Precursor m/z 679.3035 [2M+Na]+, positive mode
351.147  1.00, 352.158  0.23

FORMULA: C14H24N4O3S
INSTRUMENT: Bruker timsTOF Pro 2
COLLISION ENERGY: 40 eV
CCS: 249.6
